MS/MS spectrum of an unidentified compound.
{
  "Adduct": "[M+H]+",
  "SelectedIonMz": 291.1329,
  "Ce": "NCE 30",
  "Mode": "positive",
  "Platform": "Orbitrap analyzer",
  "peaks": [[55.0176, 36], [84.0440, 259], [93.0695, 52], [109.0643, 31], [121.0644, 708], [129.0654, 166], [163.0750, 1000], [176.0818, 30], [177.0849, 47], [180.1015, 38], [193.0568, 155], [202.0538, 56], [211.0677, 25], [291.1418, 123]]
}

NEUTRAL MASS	290.1267
PRECURSOR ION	C15H19N2O4+
FRAGMENTS	163.0750 C10H11O2+, 129.0654 C5H9N2O2+, 121.0644 C8H9O+, 93.0695 C7H9+, 84.0440 C4H6NO+
FORMULA	C15H18N2O4
SMILES	Cc1ccc(OCCC(=O)NC2CCC(=O)NC2=O)cc1
